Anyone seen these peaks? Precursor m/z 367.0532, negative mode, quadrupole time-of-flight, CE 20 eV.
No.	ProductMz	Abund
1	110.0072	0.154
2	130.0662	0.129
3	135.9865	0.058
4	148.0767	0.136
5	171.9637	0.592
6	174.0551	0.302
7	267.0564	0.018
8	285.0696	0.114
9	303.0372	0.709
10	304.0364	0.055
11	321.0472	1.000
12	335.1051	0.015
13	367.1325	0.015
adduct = [M+HCOO]-
formula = C15H15ClN2O2S
fragments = 321.0472 C15H14ClN2O2S-; 303.0372 C15H12ClN2OS-; 285.0696 C15H13N2O2S-; 174.0551 C10H8NO2-; 171.9637 C6H3ClNOS-; 148.0767 C9H10NO-; 130.0662 C9H8N-; 110.0072 C5H4NS-
smiles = C(=O)(NCc1ccc(Cl)s1)NC1c2ccccc2CC1O
